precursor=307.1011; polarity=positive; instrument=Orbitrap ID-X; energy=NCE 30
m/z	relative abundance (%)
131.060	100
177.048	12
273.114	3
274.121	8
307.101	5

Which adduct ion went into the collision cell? [M+H]+. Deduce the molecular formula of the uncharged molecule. C17H14N4S. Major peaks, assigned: 177.048 C9H9N2S+; 131.060 C8H7N2+. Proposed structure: Cc1nc(SCc2nc3ccccc3[nH]2)c2ccccc2n1.
